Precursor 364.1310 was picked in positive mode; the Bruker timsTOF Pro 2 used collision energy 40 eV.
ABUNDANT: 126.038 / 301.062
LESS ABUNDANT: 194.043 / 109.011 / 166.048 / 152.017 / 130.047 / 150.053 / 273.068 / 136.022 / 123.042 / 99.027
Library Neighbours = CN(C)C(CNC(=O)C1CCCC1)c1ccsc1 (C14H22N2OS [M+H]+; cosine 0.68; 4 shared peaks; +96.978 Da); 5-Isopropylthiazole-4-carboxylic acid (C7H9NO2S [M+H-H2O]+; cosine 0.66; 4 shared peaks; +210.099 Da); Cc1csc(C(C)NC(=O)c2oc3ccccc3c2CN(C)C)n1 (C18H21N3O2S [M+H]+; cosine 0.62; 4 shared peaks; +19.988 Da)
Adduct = [M+H]+
Formula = C15H20F3N3O2S
Fragments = 301.062 C13H12F3N2OS+, 273.068 C12H12F3N2S+, 166.048 C6H7F3NO+, 152.017 C7H6NOS+, 150.053 C6H7F3N+, 130.047 C6H6F2N+, 126.038 C6H8NS+, 123.042 C5H6F3+
Rdbe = 6
Smiles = CN(C)C(CNC(=O)C1CCC(C(F)(F)F)NC1=O)c1ccsc1
